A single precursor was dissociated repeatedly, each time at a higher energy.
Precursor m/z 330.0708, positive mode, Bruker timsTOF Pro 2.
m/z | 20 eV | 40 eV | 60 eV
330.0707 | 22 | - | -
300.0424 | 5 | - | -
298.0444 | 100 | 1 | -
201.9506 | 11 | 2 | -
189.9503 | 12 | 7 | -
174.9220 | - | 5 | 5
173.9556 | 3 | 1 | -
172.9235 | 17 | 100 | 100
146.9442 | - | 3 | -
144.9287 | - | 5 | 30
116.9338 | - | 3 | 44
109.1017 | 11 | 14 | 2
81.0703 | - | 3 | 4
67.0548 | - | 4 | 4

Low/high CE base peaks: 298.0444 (C13H17BrNO2+) / 172.9235 (C5H2BrO2+).
What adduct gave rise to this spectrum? [M+H]+
Annotate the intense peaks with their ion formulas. 298.0444 C13H17BrNO2+; 201.9506 C6H5BrNO2+; 189.9503 C5H5BrNO2+; 172.9235 C5H2BrO2+; 144.9287 C4H2BrO+; 116.9338 C3H2Br+; 109.1017 C8H13+
From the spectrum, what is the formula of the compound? C14H20BrNO3
Inferred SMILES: COCCC1(CNC(=O)c2coc(Br)c2)CCCC1
